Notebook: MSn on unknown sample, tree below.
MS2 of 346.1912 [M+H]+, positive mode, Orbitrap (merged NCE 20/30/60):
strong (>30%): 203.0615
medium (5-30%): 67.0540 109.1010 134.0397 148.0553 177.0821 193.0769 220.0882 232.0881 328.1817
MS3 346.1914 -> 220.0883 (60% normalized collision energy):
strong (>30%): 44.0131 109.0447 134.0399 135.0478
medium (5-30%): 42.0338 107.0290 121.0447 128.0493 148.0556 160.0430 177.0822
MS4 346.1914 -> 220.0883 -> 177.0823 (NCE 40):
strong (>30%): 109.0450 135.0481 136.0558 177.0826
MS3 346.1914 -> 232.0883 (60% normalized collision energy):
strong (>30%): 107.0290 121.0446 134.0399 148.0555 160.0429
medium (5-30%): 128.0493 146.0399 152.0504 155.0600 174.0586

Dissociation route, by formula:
C19H25FN3O2+ -(C8H14O)-> C11H11FN3O+ -(CHNO)-> C10H10FN2+
C19H25FN3O2+ -(C7H14O)-> C12H11FN3O+
Which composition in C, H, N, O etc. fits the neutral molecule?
C19H24FN3O2
Inferred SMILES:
Cn1cc(-c2ccc(F)c(C(=O)NCC3(C)CCCCC3O)c2)cn1
